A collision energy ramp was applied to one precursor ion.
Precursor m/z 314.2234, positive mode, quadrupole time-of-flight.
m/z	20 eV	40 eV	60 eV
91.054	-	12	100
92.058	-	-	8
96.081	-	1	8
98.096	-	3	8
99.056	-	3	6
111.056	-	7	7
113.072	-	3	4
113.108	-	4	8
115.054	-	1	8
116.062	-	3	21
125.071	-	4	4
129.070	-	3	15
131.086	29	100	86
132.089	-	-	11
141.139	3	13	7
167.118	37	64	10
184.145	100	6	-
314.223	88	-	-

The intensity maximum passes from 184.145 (C9H18N3O+) at low energy to 91.054 (C7H7+) at high energy.
{"adduct": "[M+H]+", "fragments": "184.145 C9H18N3O+, 167.118 C9H15N2O+, 141.139 C8H17N2+, 131.086 C10H11+, 129.070 C10H9+, 116.062 C9H8+, 91.054 C7H7+", "formula": "C19H27N3O", "name": "9-methyl-N-(1,2,3,4-tetrahydronaphthalen-1-yl)-3,9-diazabicyclo[4.2.1]nonane-3-carboxamide", "smiles": "CN1C2CCC1CN(C(=O)NC1CCCc3ccccc31)CC2"}
